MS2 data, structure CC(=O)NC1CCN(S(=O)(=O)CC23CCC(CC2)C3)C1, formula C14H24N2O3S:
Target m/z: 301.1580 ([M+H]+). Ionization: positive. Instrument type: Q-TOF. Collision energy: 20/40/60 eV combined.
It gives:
+++ [> 30 %]: m/z 67.054 [C5H7+] 109.102 [C8H13+] 237.197 301.158 [C14H25N2O3S+]
++ [5–30 %]: m/z 79.054 [C6H7+] 81.070 [C6H9+] 127.087 [C6H11N2O+] 129.102 [C6H13N2O+] 259.147 [C12H23N2O2S+]
+ [≤ 5 %]: m/z 65.039 [C5H5+] 68.049 [C4H6N+] 70.065 [C4H8N+] 85.076 [C4H9N2+] 107.086 [C8H11+] 111.092 [C6H11N2+] 178.159
Collision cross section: 170.0
